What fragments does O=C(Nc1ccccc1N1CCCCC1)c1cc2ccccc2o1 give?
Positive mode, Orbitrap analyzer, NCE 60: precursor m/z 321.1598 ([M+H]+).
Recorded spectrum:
89.0383/11 91.0539/12 119.0600/7 131.0489/7 144.0679/6 145.0282/100
147.0439/10 147.0914/6 171.0917/52 173.1075/14 175.1231/19
